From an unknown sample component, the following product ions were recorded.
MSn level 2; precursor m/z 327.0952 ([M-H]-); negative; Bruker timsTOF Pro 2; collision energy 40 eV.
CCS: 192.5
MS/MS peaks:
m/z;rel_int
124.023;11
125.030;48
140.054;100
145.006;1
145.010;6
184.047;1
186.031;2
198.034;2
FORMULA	C13H20N4O2S2
SMILES	CC(NS(=O)(=O)c1cnn(C)c1)c1nc(C(C)(C)C)cs1
NAME	N-[1-(4-tert-butyl-1,3-thiazol-2-yl)ethyl]-1-methyl-1H-pyrazole-4-sulfonamide
